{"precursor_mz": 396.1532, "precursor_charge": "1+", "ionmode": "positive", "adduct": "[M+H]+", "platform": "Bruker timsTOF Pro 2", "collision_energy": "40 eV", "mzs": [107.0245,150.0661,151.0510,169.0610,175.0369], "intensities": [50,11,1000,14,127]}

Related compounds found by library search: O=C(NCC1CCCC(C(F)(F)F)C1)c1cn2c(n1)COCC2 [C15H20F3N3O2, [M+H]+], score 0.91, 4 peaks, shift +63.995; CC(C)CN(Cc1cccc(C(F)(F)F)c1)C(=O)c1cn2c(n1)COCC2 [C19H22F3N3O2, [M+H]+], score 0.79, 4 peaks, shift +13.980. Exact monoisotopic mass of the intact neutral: 395.1457. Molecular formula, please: C19H20F3N3O3. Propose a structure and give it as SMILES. O=C(NCC1(c2cccc(OC(F)(F)F)c2)CCC1)c1cn2c(n1)COCC2.
